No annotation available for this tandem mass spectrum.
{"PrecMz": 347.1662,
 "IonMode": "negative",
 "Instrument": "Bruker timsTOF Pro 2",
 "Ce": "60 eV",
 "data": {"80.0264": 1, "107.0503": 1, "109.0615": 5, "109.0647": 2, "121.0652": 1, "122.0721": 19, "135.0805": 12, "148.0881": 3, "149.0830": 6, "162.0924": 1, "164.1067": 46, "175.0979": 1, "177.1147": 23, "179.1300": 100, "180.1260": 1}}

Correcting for [M-H]-, the parent compound comes out at 347.1662 + 1.0073 = 348.1735 Da.
10 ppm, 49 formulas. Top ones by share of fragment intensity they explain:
C16H24N6OS +0.7 ppm, 98%
C13H22F2N6O3 +3.8 ppm, 100%
C15H28N2O5S +4.5 ppm, 100%
C12H24N6O6 -6.5 ppm, 100%
C16H21FN6O2 +7.1 ppm, 100%
Although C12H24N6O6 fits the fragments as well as C16H24N6OS does, the formula is C16H24N6OS (+0.7 ppm, RDBE 8).
Taking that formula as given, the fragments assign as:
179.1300 C9H15N4-, loss of C7H8N2OS
177.1147 C9H13N4-, loss of C7H10N2OS
149.0830 C7H9N4-, loss of C9H14N2OS
122.0721 C6H8N3-, loss of C10H15N3OS
Everything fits CCc1nc(C2CCN(C(=O)Nc3ncc(C(C)C)s3)CC2)n[nH]1, a C16H24N6OS molecule.
